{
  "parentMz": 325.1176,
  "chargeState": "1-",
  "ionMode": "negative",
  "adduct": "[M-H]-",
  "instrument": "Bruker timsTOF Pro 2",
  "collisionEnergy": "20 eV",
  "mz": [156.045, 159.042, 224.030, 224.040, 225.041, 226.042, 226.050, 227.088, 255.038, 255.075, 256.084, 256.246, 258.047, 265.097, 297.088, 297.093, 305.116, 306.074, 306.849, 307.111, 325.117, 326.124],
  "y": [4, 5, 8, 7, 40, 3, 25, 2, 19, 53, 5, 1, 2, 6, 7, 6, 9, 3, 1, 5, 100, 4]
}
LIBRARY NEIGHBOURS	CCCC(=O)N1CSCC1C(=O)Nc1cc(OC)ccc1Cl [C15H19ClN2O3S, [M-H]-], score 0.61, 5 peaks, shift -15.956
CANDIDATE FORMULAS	C11H23FN4O2S2 (+0.7 ppm), C16H17F3N2O2 (+2.0 ppm), C18H18N2O4 (-5.5 ppm); 54 CHNOPSFCl formulas within 10 ppm
FORMULA	C16H17F3N2O2
FRAGMENTS	305.116 C16H15F2N2O2-; 297.088 C14H12F3N2O2-; 255.075 C12H10F3N2O-; 226.050 C11H7F3NO-; 225.041 C11H6F3NO-
SMILES	N(CC#Cc1cccc(C(F)(F)F)c1)C(=O)N1CCC(C)(O)C1
